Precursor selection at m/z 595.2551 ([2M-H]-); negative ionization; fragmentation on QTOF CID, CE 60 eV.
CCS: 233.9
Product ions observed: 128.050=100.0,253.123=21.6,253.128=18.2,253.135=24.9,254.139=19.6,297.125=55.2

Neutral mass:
298.1317
Elemental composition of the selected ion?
C34H35N4O6-
Interpret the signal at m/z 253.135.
C16H17N2O-
Identify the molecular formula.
C17H18N2O3
Putative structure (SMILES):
c12ncccc1cccc2C(=O)N1CC(C(=O)O)CCC1C
